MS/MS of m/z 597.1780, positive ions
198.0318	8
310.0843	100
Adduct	[2M+Na]+
Formula	C11H17N3O4S
Rdbe	5
Instrument	Bruker timsTOF Pro 2
Collision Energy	20/40/60 eV combined
Ccs	280.3
